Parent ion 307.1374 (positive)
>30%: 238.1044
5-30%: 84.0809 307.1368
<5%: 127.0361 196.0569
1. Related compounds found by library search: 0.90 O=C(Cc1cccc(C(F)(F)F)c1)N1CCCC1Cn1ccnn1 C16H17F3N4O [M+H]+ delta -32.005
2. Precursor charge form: [M+H]+
3. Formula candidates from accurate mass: C15H16F2N4O (+3.0 ppm), C12H22F4O2S (+8.0 ppm), C14H18N4O4 (-8.8 ppm); 32 CHNOPSFCl formulas within 10 ppm
4. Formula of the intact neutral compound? C15H16F2N4O
5. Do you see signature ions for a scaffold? 84.0809 = tetrahydropyridinium (piperidine type)
6. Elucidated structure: O=C(Cc1ccc(F)c(F)c1)N1CCC(n2ccnn2)CC1
7. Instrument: Bruker timsTOF Pro 2
8. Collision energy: 20 eV
9. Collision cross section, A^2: 167.1
